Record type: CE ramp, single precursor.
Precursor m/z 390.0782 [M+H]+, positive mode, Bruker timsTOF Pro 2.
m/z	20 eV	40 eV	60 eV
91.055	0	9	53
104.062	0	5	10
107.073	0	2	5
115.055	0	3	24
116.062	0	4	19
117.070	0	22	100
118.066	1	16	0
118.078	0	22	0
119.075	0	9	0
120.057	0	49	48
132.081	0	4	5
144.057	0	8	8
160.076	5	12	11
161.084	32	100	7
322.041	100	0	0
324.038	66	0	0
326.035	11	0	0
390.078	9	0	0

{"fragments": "322.041 C16H14Cl2NO2+; 160.076 C10H10NO+; 118.066 C8H8N+; 104.062 C8H8+; 91.055 C7H7+", "formula": "C19H17Cl2N3O2", "smiles": "O=C(COc1ccc(Cl)cc1Cl)NCc1ccc(Cn2cccn2)cc1"}
